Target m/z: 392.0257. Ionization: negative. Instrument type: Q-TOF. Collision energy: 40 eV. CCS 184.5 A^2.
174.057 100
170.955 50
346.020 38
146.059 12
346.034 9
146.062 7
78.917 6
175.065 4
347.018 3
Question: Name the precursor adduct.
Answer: [M+HCOO]-
Question: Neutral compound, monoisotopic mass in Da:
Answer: 347.0269
Question: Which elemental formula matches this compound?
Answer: C15H14BrN3O2
Question: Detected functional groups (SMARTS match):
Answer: lactam, benzene ring, pyridine, aryl bromide
Question: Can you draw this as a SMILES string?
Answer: CC(Nc1ccc(Br)cn1)c1ccc2c(c1)NC(=O)CO2
